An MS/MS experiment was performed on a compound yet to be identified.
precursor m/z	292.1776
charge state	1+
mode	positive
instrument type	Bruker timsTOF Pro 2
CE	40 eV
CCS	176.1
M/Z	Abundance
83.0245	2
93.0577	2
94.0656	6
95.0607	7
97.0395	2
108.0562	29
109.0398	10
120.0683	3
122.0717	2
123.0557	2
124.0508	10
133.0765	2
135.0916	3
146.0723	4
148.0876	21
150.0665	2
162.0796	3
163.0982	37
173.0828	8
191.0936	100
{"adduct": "[M+H]+", "precursor_ion": "C14H22N5O2+", "fragments": "191.0936 C9H11N4O+, 163.0982 C8H11N4+, 108.0562 C5H6N3+", "formula": "C14H21N5O2", "rdbe": "7", "groups": "alcohol, tertiary amine, imidazole", "smiles": "c1(-c2nnc(C3(C)CN(CC(O)CC)C3)o2)cn(C)cn1"}
